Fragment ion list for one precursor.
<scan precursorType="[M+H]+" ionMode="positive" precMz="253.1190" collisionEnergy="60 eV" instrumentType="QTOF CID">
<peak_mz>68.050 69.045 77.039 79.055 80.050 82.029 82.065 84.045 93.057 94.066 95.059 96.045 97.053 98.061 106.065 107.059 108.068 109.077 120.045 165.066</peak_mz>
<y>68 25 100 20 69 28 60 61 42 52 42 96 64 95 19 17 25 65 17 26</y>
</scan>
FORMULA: C12H16N2O4
SMILES: Cc1nc(C)c(C(=O)N(CCC(=O)O)C2CC2)o1
